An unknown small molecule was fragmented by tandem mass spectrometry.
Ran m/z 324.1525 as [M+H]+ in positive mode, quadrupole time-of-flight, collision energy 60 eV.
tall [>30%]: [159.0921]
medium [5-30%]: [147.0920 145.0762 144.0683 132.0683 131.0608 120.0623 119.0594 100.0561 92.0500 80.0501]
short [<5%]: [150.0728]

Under [M+H]+, neutral M equals 324.1525 - 1.0073 = 323.1452 Da.
Considering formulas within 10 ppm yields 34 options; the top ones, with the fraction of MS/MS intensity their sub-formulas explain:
C11H17N9O3 -0.7 ppm, 95%
C16H19F2N3O2 +2.1 ppm, 100%
C16H22FN3OS -4.8 ppm, 100%
C19H18FN3O +5.7 ppm, 96%
C22H17N3 +9.2 ppm, 89%
Candidate C16H19F2N3O2 preferred (+2.1 ppm, RDBE 8); candidates such as C16H22FN3OS achieve the same coverage only with more heteroatom kinds.
Formulas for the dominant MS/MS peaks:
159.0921 C10H11N2+, loss of C6H9F2NO2
147.0920 C9H11N2+, loss of C7H9F2NO2
145.0762 C9H9N2+, loss of C7H11F2NO2
132.0683 C8H8N2+, loss of C8H12F2NO2
131.0608 C8H7N2+, loss of C8H13F2NO2
120.0623 C5H8F2N+, loss of C11H12N2O2
100.0561 C5H7FN+, loss of C11H13FN2O2
Substructures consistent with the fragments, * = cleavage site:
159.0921 *Cn1c(CC)nc2ccccc21
147.0920 *n1c(CC)nc2ccccc21
145.0762 *n1c(CC)nc2ccccc21
120.0623 *CC1CC(F)(F)CN1*
The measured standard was 1-[4,4-difluoro-2-(hydroxymethyl)pyrrolidin-1-yl]-2-(2-ethyl-1H-1,3-benzodiazol-1-yl)ethan-1-one (C16H19F2N3O2), SMILES CCc1nc2ccccc2n1CC(=O)N1CC(F)(F)CC1CO.
